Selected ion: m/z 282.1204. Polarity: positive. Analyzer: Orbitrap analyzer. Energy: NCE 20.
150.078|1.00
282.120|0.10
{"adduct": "[M+H]+", "formula": "C11H15N5O4", "precursor_ion": "C11H16N5O4+", "fragments": "150.078 C6H8N5+", "neutral_losses": "C5H8O4 (an anhydropentose) to 150.078", "class": "Nucleosides, nucleotides, and analogues / Purine nucleosides", "groups": "alcohol; imidazole; pyrimidine", "smiles": "CNc1ncnc2c1ncn2C1OC(CO)C(O)C1O", "name": "N6-Methyladenosine"}
